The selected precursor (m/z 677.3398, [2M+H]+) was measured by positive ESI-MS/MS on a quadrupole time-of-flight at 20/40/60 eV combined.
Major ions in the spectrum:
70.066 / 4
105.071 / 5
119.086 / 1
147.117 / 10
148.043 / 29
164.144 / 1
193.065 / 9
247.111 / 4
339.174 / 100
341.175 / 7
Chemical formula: C17H26N2O3S
Identify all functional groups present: amide, sulfonamide, benzene ring, pyrrolidine
Deduced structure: Cc1ccc(C(C)(C)CNC(=O)C2CCCN2S(C)(=O)=O)cc1
